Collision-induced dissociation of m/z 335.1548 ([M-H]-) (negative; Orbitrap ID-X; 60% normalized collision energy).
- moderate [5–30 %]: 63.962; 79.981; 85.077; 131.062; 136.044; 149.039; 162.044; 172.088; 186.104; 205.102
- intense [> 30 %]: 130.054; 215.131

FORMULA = C16H24N4O2S
SMILES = CCCCS(=O)(=O)N1CCN(Cc2nc3ccccc3[nH]2)CC1
